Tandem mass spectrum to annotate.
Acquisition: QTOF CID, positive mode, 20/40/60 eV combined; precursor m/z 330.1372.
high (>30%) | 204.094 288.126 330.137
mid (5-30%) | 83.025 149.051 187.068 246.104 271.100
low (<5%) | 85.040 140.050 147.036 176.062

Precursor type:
[M+H]+
What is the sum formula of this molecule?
C16H16FN5O2
Predicted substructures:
amide, aniline nitrogen, nitrile, benzene ring, pyrrolidine, aryl fluoride
Suggested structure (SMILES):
CC(=O)NC1(c2nc(C)no2)CCN(c2ccc(C#N)cc2F)C1
